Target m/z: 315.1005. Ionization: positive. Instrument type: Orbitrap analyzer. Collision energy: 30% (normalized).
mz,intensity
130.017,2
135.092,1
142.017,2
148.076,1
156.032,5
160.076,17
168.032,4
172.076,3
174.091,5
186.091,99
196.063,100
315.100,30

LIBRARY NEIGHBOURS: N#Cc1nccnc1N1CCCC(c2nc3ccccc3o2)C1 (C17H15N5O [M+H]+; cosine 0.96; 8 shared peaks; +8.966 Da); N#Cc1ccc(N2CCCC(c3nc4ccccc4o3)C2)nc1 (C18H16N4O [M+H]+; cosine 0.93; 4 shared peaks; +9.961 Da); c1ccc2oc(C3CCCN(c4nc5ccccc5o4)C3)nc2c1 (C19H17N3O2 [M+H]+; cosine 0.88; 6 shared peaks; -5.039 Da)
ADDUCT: [M+H]+
CANDIDATE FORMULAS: C15H15N4O2P (-0.1 ppm), C16H15ClN4O (-0.7 ppm), C16H23ClS2 (+0.8 ppm), C13H21ClF2O2S (+4.3 ppm); 31 CHNOPSFCl formulas within 5 ppm
FORMULA: C16H15ClN4O
FRAGMENTS: 196.063 C9H11ClN3+; 186.091 C12H12NO+; 174.091 C11H12NO+; 160.076 C10H10NO+; 156.032 C6H7ClN3+
GROUPS: benzene ring; piperidine; pyrimidine; aryl chloride
SMILES: Clc1cnc(N2CCCC(c3nc4ccccc4o3)C2)nc1
